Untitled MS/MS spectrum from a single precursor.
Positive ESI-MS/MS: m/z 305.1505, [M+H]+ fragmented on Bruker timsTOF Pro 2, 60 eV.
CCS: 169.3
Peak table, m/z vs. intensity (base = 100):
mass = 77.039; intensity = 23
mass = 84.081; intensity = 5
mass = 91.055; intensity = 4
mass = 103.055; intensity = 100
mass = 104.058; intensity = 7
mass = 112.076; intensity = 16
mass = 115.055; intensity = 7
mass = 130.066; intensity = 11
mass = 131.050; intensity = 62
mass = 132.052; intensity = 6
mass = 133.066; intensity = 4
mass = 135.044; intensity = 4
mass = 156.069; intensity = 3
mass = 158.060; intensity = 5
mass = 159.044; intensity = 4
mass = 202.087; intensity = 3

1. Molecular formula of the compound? C16H20N2O4
2. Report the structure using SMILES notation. CC1(C)C(=O)NCCN1C(=O)CCc1ccccc1C(=O)O
